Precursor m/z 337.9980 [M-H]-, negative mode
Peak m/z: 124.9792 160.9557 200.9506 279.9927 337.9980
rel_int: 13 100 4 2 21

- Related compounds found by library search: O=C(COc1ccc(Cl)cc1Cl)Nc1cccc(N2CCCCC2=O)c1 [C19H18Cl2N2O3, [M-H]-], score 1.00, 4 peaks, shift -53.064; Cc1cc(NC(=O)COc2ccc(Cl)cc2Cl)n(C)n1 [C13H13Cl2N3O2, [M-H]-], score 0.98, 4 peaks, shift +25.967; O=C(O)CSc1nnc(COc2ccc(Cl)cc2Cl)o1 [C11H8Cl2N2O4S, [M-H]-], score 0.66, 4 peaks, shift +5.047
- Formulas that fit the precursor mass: C7H15Cl2N3O6S (-1.7 ppm), C16H6ClN3O4 (+1.7 ppm), C15H11Cl2NO4 (-3.6 ppm), C7H12Cl2FN3O7 (+4.8 ppm); 49 CHNOPSFCl formulas within 5 ppm
- Which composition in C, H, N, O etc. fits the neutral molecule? C15H11Cl2NO4
- RDB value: 10
- Assigned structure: O=C(COc1ccc(Cl)cc1Cl)Nc1ccc2c(c1)OCO2
- Instrument: Orbitrap ID-X
- Energy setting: NCE 15/20/30/60 merged
